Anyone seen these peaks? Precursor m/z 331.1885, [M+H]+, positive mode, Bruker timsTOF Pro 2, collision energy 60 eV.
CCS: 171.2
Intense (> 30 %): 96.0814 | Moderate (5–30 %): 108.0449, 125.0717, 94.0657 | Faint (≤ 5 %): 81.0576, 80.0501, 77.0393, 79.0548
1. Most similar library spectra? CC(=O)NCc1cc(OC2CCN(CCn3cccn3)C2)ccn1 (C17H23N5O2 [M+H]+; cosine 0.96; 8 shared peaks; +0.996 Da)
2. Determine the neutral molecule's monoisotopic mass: 330.1804
3. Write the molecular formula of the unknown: C16H22N6O2
4. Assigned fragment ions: 125.0717 C6H9N2O+, 108.0449 C6H6NO+, 96.0814 C6H10N+
5. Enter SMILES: n1(CCN2CCC(Oc3ccnc(CNC(C)=O)c3)C2)cncn1
